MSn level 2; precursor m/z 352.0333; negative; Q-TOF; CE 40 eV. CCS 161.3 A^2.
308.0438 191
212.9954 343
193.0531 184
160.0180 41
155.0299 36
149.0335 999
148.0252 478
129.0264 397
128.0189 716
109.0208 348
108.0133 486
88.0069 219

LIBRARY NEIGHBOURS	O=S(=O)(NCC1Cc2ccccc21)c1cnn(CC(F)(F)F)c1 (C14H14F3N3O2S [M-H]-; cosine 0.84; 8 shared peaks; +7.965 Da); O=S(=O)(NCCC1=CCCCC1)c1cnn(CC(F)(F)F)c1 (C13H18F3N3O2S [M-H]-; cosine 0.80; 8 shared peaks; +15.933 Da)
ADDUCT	[M-H]-
CANDIDATE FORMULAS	C10H10F3N5O4S (0.0 ppm), C20H10ClF2NO (-3.7 ppm), C14H16N3O2PS2 (-4.5 ppm), C9H15ClF3N3O4S (-5.1 ppm), C12H8F5N3O4 (-8.3 ppm); 123 CHNOPSFCl formulas within 10 ppm
FORMULA	C10H10F3N5O4S
FRAGMENTS	149.0335 C5H4F3N2-; 129.0264 C5H3F2N2-; 109.0208 C5H2FN2-
RDBE	7
SMILES	Cn1ncc(NS(=O)(=O)c2cnn(CC(F)(F)F)c2)c1C(=O)O
